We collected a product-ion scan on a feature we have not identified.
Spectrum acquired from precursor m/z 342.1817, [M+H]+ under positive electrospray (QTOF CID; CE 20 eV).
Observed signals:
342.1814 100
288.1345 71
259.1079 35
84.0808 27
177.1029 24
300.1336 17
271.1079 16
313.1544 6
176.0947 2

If [M+H]+ is correct, the neutral compound is 342.1817 - 1.0073 = 341.1744 Da.
43 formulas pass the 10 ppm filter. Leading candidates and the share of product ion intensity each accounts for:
C12H23N9OS -0.6 ppm, 100%
C19H23N3O3 +1.4 ppm, 100%
C9H21F2N9O3 +2.6 ppm, 100%
C14H24ClN7O +3.9 ppm, 100%
C13H24N7O2P +4.4 ppm, 100%
Tied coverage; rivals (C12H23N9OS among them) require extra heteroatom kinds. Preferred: C19H23N3O3, +1.4 ppm, RDBE 10.
Major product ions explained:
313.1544 C18H21N2O3+, loss of CH3N
300.1336 C16H18N3O3+, loss of C3H6
288.1345 C15H18N3O3+, loss of C4H6
271.1079 C15H15N2O3+, loss of C4H9N
259.1079 C14H15N2O3+, loss of C5H9N
177.1029 C10H13N2O+, loss of C9H11NO2
84.0808 C5H10N+, loss of C14H14N2O3
Correct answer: CN1C(=O)CCc2cc(NC(=O)C3CC(=O)N(CC4CC4)C3)ccc21 with formula C19H23N3O3
